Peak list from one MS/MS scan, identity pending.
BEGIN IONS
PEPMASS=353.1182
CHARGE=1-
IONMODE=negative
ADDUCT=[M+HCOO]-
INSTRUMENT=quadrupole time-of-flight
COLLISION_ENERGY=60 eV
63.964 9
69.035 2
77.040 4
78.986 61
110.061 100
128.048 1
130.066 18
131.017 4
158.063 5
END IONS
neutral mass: 308.1195
precursor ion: C16H21N2O5S-
fragments: 130.066 C9H8N-, 110.061 C6H8NO-, 78.986 CH3O2S-
formula: C15H20N2O3S
rdbe: 7
groups: urea, benzene ring
smiles: C1(NC(=O)NC2CS(=O)(=O)CC2C)CC1c1ccccc1
